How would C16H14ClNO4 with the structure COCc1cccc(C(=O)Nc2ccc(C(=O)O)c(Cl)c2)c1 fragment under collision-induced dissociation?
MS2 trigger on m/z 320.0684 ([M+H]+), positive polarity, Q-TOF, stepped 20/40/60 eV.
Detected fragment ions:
77.0391:6[C6H5+] 89.0390:78[C7H5+] 91.0547:18[C7H7+] 119.0495:9[C8H7O+] 121.0651:22[C8H9O+] 135.0444:7[C8H7O2+] 149.0599:100[C9H9O2+] 208.0759:4[C14H10NO+] 244.0519:4[C14H11ClNO+] 270.0312:3[C15H9ClNO2+] 288.0423:24[C15H11ClNO3+] 320.0685:50[C16H15ClNO4+]
CCS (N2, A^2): 250.4
